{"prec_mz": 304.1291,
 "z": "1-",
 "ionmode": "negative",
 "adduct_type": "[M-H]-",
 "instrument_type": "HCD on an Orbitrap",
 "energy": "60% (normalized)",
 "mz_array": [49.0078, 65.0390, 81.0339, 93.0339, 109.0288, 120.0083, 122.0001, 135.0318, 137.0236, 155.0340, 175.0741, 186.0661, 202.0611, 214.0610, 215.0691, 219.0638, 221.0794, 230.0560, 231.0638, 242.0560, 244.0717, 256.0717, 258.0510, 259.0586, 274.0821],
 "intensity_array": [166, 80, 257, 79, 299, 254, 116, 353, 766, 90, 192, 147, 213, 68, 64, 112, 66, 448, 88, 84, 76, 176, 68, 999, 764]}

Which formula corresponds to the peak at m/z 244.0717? C12H10N3O3-
Single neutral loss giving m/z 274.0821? C2H6
What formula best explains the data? C15H19N3O4
Structure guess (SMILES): COc1cc(C(=O)Nc2cc(C)nn2C)cc(OC)c1OC
Common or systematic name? N-(1,3-dimethyl-1H-pyrazol-5-yl)-3,4,5-trimethoxybenzamide
